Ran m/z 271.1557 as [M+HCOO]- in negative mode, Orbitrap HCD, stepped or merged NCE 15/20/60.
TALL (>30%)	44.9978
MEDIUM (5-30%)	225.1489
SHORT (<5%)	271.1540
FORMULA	C13H22O3
CLASS	Lipids and lipid-like molecules > Prenol lipids > Sesquiterpenoids
SMILES	O=C1C=C(C)C(O)(CCC(C)O)C(C)(C)C1
NAME	Dihydrovomifoliol
